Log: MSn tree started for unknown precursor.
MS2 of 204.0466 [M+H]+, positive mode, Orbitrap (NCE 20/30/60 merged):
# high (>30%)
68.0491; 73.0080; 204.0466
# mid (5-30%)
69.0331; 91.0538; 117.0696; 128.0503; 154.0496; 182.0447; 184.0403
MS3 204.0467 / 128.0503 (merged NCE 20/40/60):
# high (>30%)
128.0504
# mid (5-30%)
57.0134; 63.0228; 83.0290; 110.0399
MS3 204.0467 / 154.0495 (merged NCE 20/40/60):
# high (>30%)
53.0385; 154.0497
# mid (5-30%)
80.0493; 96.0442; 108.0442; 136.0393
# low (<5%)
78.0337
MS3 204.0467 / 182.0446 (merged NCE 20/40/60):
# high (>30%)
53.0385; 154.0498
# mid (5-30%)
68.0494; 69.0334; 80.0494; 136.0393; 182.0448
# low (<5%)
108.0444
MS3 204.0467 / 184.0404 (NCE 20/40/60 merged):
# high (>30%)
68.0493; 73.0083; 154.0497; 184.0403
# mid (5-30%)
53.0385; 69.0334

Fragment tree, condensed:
C8H8F2NO3+, minus C2HFO2 gives C6H7FNO+
C8H8F2NO3+, minus CF2 gives C7H8NO3+
C8H8F2NO3+, minus FH gives C8H7FNO3+
- State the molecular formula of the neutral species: C8H7F2NO3
- Translate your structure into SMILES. O=C(O)c1oc(C2CC2)nc1C(F)F
